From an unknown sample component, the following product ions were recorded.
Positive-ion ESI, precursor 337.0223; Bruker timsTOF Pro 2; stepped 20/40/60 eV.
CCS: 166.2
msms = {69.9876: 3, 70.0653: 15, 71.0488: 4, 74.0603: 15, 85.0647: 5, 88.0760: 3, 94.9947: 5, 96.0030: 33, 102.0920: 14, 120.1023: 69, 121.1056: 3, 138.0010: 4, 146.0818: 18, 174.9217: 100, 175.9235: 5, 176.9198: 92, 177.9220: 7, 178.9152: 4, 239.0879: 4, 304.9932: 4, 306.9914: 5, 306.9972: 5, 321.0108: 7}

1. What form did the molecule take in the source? [M+H]+
2. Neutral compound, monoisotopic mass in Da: 336.0143
3. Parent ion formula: C11H18BrN2O3S+
4. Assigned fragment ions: 174.9217 C5H4BrS+; 146.0818 C6H12NO3+; 120.1023 C5H14NO2+; 96.0030 C5H4S+; 70.0653 C4H8N+
5. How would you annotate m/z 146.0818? C6H12NO3+
6. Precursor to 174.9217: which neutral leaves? C6H14N2O3
7. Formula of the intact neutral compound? C11H17BrN2O3S
8. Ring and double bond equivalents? 4
9. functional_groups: alcohol, methoxy, urea, thiophene, aryl bromide
10. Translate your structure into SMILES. C(NC(=O)NC(CO)CCOC)c1ccc(Br)s1
11. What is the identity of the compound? 1-[(5-bromothiophen-2-yl)methyl]-3-(1-hydroxy-4-methoxybutan-2-yl)urea
